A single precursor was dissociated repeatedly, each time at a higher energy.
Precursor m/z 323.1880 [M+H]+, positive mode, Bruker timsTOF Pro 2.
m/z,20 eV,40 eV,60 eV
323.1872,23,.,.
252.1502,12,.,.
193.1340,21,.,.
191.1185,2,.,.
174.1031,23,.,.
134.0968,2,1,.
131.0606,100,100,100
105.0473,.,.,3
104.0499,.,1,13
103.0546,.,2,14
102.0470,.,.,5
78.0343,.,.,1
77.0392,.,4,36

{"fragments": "193.1340 C11H17N2O+; 174.1031 C10H12N3+; 131.0606 C8H7N2+; 104.0499 C7H6N+; 103.0546 C8H7+; 77.0392 C6H5+", "formula": "C19H22N4O", "smiles": "CCc1ccccc1NC(=O)CN(C)Cc1ccc2cn[nH]c2c1", "name": "N-(2-ethylphenyl)-2-{[(1H-indazol-6-yl)methyl](methyl)amino}acetamide"}
